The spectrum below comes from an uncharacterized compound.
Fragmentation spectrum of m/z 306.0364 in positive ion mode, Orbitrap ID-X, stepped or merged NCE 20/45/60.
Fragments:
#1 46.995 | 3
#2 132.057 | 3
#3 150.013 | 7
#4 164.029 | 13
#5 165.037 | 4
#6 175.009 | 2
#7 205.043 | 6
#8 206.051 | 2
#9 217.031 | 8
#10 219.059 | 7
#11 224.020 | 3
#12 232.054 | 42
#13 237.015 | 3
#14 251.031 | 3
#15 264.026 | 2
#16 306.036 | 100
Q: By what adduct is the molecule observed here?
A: [M+H]+
Q: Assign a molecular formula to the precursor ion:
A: C13H12N3O2S2+
Q: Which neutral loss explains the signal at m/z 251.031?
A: C2HNO
Q: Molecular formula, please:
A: C13H11N3O2S2
Q: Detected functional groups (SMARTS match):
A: lactam; methoxy; benzene ring; thiazole
Q: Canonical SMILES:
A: COc1ccc(-c2csc(N3C(=O)CNC3=S)n2)cc1
